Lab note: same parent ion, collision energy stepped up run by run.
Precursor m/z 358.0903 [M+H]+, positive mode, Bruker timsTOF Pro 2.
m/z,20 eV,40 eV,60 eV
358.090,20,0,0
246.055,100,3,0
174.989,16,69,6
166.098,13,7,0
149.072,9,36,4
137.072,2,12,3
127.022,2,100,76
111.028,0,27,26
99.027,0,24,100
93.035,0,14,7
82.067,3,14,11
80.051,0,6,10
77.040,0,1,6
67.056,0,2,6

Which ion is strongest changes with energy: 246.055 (C8H12N3O4S+) at the low end, 99.027 (C5H7S+) at the high end.
fragments: 246.055 C8H12N3O4S+; 174.989 C6H7O2S2+; 166.098 C8H12N3O+; 149.072 C8H9N2O+; 137.072 C7H9N2O+; 111.028 C6H7S+; 99.027 C5H7S+; 82.067 C5H8N+
formula: C14H19N3O4S2
smiles: Cc1noc(C2CCC(CNS(=O)(=O)c3cc(C)c(C)s3)O2)n1
